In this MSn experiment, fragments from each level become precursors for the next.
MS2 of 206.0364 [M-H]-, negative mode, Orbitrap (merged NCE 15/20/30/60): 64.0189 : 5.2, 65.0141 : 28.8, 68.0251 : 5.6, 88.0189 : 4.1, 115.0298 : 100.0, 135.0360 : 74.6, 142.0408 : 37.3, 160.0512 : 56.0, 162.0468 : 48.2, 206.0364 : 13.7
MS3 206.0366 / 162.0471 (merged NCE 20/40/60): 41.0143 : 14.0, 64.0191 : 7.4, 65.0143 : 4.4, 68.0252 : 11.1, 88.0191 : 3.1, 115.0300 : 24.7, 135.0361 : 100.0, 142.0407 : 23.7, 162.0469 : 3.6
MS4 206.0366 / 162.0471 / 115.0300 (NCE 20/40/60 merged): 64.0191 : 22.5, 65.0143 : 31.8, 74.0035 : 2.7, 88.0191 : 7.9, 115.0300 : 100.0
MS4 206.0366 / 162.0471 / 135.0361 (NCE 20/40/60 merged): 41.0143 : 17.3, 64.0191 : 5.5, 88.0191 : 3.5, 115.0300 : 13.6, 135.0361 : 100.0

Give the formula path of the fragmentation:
C9H5FN3O2-, minus CO2 gives C8H5FN3-, minus CH2FN gives C7H3N2-
C9H5FN3O2-, minus CO2 gives C8H5FN3-, minus CHN gives C7H4FN2-
What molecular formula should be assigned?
C9H6FN3O2
Write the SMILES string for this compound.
O=C(O)c1ccc(-n2cncn2)c(F)c1
